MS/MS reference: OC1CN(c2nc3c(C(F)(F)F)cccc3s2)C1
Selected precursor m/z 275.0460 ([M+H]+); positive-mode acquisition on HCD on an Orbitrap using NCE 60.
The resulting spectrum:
strong (>30%): 211.0135
medium (5-30%): 184.0026 229.0241 255.0396
weak (<5%): 162.0008 180.0114 189.0116 191.0072
